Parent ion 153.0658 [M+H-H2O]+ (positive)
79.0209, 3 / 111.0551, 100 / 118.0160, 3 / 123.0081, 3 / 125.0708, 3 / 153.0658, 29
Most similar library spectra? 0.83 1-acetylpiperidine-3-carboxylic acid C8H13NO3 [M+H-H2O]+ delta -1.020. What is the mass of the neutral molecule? 170.0691. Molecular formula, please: C7H10N2O3. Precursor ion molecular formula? C7H9N2O2+. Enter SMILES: C1(C)=NNC(=O)C1CCC(=O)O. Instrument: Orbitrap ID-X. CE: NCE 20%.
